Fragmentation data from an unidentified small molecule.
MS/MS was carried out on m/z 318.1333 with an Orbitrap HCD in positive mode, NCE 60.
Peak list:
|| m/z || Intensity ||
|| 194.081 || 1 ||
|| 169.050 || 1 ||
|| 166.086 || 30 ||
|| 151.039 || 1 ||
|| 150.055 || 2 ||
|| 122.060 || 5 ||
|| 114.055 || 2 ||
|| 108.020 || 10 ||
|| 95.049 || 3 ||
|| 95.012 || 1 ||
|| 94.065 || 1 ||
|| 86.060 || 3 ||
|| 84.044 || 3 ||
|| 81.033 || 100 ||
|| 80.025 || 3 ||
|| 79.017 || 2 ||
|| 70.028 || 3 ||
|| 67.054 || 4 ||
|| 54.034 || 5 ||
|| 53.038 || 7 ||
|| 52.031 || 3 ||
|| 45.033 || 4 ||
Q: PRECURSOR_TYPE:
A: [M+H]+
Q: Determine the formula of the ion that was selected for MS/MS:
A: C17H20NO5+
Q: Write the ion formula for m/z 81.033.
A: C5H5O+
Q: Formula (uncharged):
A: C17H19NO5
Q: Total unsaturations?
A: 9
Q: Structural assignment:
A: COc1ccccc1OCc1ccc(C(=O)N2CCOCC2)o1
